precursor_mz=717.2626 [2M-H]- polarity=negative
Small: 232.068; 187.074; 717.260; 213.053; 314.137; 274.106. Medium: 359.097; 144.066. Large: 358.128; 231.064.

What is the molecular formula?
C17H20F3NO4
2D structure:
CC(CC(=O)N1CCOC(CC(=O)O)C1)c1ccc(C(F)(F)F)cc1
Instrument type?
Bruker timsTOF Pro 2
Which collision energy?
20/40/60 eV combined
Collision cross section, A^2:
253.7
